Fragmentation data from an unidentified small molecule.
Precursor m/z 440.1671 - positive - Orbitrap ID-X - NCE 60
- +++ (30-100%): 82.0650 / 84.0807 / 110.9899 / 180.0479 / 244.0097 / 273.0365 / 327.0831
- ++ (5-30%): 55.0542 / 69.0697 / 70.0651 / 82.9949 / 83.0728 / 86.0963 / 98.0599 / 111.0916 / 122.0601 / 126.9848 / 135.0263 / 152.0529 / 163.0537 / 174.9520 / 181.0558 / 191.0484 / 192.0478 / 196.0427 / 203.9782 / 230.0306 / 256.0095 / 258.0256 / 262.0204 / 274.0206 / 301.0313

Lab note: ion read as [M+H]+, so M = 440.1671 - 1.0073 = 439.1598 Da.
For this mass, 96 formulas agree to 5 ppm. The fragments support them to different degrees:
C20H29N3O4S2 -0.3 ppm, 100%
C18H23F2N7O2S -0.9 ppm, 98%
C15H30ClN7O2S2 +1.7 ppm, 93%
C21H22FN7OS +1.7 ppm, 97%
Parsimony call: C20H29N3O4S2 (-0.3 ppm, RDBE 8) beats C18H23F2N7O2S, which covers the fragments equally but needs more heteroatom kinds.
MS2 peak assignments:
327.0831 C14H19N2O3S2+, loss of C6H11NO
273.0365 C10H13N2O3S2+, loss of C10H17NO
244.0097 C9H10NO3S2+, loss of C11H20N2O
180.0479 C9H10NOS+, loss of C11H20N2O3S
110.9899 C5H3OS+, loss of C15H27N3O3S
84.0807 C5H10N+, loss of C15H20N2O4S2; tetrahydropyridinium (piperidine type)
82.0650 C5H8N+, loss of C15H22N2O4S2
The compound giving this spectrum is N-CYCLOPENTYL-1-{[4-(PYRROLIDINE-1-CARBONYL)THIOPHEN-2-YL]SULFONYL}PIPERIDINE-4-CARBOXAMIDE, C20H29N3O4S2, SMILES O=C(NC1CCCC1)C1CCN(S(=O)(=O)c2cc(C(=O)N3CCCC3)cs2)CC1.
